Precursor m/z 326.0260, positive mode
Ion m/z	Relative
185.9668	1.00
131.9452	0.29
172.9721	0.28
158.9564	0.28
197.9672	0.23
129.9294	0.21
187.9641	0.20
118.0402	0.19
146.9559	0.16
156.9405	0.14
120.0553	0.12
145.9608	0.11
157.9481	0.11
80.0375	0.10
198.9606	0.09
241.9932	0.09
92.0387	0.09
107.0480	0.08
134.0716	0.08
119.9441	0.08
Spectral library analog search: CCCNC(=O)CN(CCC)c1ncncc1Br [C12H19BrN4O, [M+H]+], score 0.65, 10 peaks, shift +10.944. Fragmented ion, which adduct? [M+H]+. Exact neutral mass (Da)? 325.0174. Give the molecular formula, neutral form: C11H12BrN5O2. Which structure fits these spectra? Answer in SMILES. Cc1nc(C2CN(c3ncncc3Br)CCO2)no1. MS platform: Bruker timsTOF Pro 2. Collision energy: 60 eV.
